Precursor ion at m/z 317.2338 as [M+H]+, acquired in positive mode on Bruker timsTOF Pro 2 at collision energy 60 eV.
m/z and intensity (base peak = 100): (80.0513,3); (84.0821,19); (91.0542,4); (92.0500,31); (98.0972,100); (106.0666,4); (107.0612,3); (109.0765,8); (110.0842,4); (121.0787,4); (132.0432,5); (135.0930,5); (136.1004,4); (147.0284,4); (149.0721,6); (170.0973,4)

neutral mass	316.2263
formula	C18H28N4O
rdbe	7
smiles	O=C(CNCC1CC1)N(Cc1ccccn1)C1CCCNCC1
